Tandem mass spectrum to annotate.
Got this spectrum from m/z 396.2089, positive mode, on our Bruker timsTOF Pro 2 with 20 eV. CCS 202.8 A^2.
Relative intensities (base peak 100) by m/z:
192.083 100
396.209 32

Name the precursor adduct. [M+H]+. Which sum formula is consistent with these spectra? C23H26FN3O2. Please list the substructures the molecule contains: amide, lactam, aniline nitrogen, benzene ring, pyrrolidine, aryl fluoride. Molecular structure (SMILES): O=C(NC1CCCN(Cc2ccccc2)C1=O)c1ccc(N2CCCC2)c(F)c1.
